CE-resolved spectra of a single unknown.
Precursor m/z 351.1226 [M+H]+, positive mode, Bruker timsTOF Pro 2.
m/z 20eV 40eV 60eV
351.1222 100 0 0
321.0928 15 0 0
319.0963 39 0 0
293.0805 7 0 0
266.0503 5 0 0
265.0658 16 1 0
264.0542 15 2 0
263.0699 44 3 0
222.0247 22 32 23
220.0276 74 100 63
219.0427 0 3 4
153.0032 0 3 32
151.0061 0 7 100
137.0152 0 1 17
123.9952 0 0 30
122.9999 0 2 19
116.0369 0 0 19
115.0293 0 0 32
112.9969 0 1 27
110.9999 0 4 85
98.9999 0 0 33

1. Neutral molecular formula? C16H19ClN4O3
2. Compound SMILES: COCC1CN(C(=O)c2nn(-c3cccc(Cl)c3)nc2C)CCO1
